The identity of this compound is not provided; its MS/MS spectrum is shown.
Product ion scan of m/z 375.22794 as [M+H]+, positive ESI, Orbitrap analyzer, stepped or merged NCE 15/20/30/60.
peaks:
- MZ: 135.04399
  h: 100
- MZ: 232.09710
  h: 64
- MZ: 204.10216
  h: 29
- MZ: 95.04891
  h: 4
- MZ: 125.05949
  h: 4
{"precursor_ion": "C21H31N2O4+", "diagnostic_ions": "135.04399 = methylenedioxybenzyl or methoxybenzoyl", "formula": "C21H30N2O4", "groups": "amide, methoxy, benzene ring, pyrrolidine", "smiles": "COc1ccc(C(=O)N2CCCC2C(=O)NCC2CCOC2C(C)C)cc1"}
